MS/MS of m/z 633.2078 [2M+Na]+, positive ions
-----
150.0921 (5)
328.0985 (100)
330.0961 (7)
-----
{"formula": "C16H19NO3S", "smiles": "Cc1cccc(S(=O)(=O)CCCn2ccc(C)cc2=O)c1", "name": "4-methyl-1-[3-(3-methylbenzenesulfonyl)propyl]-1,2-dihydropyridin-2-one", "instrument": "Bruker timsTOF Pro 2", "collision_energy": "stepped 20/40/60 eV", "ccs": "251.7"}
